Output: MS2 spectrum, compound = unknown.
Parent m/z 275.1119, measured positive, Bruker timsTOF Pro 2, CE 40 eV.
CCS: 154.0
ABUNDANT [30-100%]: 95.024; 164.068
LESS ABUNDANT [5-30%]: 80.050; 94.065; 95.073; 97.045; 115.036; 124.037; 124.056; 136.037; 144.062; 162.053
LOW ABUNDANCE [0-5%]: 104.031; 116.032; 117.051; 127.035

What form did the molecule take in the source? [M+H]+. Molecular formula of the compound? C11H13F3N4O. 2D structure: O=C(NCC12CNCC1(C(F)(F)F)C2)c1ccn[nH]1.
